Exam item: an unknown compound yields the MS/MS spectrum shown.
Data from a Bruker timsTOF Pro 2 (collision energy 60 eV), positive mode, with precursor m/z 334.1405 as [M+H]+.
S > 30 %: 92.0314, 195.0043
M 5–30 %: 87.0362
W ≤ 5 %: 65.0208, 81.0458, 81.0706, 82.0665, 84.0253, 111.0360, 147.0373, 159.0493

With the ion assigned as [M+H]+, the free molecule has mass 334.1405 - 1.0073 = 333.1332.
Within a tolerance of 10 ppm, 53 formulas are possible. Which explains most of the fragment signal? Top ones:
C11H22F3N3O3S -0.5 ppm, 100%
C9H16F5N7O -1.3 ppm, 100%
C12H26F2NO3PS -2.1 ppm, 98%
C14H21F2N3O2S +2.9 ppm, 100%
C14H16FN7O2 -5.2 ppm, 98%
Fragment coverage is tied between C14H21F2N3O2S and C9H16F5N7O; the assignment is C14H21F2N3O2S (+2.9 ppm, RDBE 5).
Explaining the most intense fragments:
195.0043 C5H5F2N2O2S+, loss of C9H17N
65.0208 C2H3F2+, loss of C12H19N3O2S
Taken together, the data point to CC(C)(C)C1=CCN(S(=O)(=O)c2cnn(CC(F)F)c2)CC1 (C14H21F2N3O2S).
